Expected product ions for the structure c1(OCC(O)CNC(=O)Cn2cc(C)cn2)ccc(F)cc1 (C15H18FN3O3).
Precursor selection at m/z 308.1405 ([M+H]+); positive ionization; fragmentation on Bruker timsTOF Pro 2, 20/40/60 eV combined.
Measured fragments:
68.050|0.04 = C4H6N+;77.039|0.12 = C6H5+;83.060|0.05 = C4H7N2+;95.029|0.08 = C6H4F+;95.061|1.00 = C5H7N2+;97.045|0.02 = C6H6F+;103.054|0.30 = C8H7+;109.045|0.08 = C7H6F+;123.061|0.20 = C8H8F+;125.040|0.03 = C7H6FO+;133.046|0.12 = C9H6F+;140.082|0.05 = C6H10N3O+;141.067|0.13;151.056|0.65 = C9H8FO+;152.083|0.09;168.083|0.04 = C9H11FNO+;178.098|0.06 = C9H12N3O+;196.108|0.09 = C9H14N3O2+;290.131|0.91 = C15H17FN3O2+;308.141|0.20 = C15H19FN3O3+
